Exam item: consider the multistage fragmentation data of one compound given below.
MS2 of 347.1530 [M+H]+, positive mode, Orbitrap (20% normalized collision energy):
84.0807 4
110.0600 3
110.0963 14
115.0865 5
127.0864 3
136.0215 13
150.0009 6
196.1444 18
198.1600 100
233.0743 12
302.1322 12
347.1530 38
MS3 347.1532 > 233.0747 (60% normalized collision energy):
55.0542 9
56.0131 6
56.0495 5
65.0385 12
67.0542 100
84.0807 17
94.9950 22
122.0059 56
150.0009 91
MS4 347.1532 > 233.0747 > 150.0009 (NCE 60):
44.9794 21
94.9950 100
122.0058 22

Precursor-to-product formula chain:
C17H23N4O2S+ -(C5H10N2O)-> C12H13N2OS+ -(C5H9N)-> C7H4NOS+
formula: C17H22N4O2S
smiles: C1CC(C(N)=O)N(C2CCN(C(=O)c3cc4ccsc4[nH]3)CC2)C1
name: 1-(1-{6H-thieno[2,3-b]pyrrole-5-carbonyl}piperidin-4-yl)pyrrolidine-2-carboxamide
